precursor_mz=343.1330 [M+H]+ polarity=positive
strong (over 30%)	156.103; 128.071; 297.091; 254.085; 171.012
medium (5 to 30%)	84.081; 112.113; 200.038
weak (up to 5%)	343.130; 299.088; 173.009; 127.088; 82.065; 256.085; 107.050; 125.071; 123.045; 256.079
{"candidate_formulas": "C15H22N2O5S (+2.3 ppm), C12H20F6O4 (-2.5 ppm), C12H21ClF2N4O3 (-3.8 ppm), C9H23N6O4PS (+5.3 ppm), C20H22O3S (-9.5 ppm); 74 CHNOPSFCl formulas within 10 ppm", "formula": "C15H22N2O5S", "fragments": "297.091 C13H17N2O4S+, 156.103 C8H14NO2+, 128.071 C6H10NO2+", "smiles": "CCOC(=O)N1CCC(NS(=O)(=O)c2ccc(OC)cc2)CC1", "name": "ethyl 4-(4-methoxybenzenesulfonamido)piperidine-1-carboxylate", "instrument": "Bruker timsTOF Pro 2", "collision_energy": "20 eV", "ccs": "173.1"}
